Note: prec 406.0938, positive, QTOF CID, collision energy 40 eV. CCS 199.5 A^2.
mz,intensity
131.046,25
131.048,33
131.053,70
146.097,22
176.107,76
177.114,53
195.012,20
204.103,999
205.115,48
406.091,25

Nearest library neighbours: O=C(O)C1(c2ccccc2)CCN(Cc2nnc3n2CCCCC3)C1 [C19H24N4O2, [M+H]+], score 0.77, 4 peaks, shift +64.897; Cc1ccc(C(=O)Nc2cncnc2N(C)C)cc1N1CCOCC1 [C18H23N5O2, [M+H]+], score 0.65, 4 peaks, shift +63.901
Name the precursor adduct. [M+Na]+
If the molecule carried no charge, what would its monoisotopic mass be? 383.1037
Possible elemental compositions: C12H18N9O2PS (+1.0 ppm), C20H18ClN3O3 (+2.4 ppm), C15H23F2NO4S2 (+2.4 ppm), C12H15FN9O3P (+6.9 ppm); 139 CHNOPSFCl formulas within 10 ppm
Formula: C20H18ClN3O3
Precursor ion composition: C20H18ClN3NaO3+
Major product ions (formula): 204.103 C12H14NO2+; 176.107 C11H14NO+; 131.048 C9H7O+
State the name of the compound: methyl 2-{[5-(4-chlorophenyl)-1,3,4-oxadiazol-2-yl]methyl}-1,2,3,4-tetrahydroisoquinoline-4-carboxylate
Structure, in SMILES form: COC(=O)C1CN(Cc2nnc(-c3ccc(Cl)cc3)o2)Cc2ccccc21
